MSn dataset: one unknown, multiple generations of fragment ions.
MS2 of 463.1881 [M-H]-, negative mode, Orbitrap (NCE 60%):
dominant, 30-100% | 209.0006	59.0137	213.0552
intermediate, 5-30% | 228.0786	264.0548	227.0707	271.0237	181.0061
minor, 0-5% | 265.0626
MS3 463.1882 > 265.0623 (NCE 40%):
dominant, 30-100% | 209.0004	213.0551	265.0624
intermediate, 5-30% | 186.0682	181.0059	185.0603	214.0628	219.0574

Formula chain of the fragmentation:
C25H32ClO6- -(C11H18O3)-> C14H14ClO3-
1. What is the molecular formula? C25H33ClO6
2. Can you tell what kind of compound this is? Organic oxygen compounds > Organooxygen compounds > Carbonyl compounds
3. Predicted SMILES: CC(=O)OC(CC1(C)C(C)CCC(=O)C1C)C(C)=CCc1c(O)c(Cl)c(C)c(C=O)c1O
4. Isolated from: Neonectria coccinea, Nectria selenosporii
